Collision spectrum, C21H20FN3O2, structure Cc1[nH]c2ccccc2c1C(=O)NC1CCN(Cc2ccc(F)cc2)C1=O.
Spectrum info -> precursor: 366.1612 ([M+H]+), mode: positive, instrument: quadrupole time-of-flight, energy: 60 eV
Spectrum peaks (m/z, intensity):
No.	Peak m/z	I(rel)
1	77.0388	0.049
2	103.0544	0.138
3	128.0504	0.032
4	130.0656	0.525
5	137.1075	0.031
6	158.0605	1.000
